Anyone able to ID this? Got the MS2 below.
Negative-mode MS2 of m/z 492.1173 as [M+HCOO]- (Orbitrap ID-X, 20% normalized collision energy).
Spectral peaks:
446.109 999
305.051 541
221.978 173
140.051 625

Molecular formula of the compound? C22H23ClFN3O2S
Which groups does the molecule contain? alcohol, urea, benzene ring, thiazole, aryl fluoride, aryl chloride
Canonical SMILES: CC(C)(C)c1nc(-c2cccc(Cl)c2)c(CNC(=O)Nc2ccc(CO)c(F)c2)s1
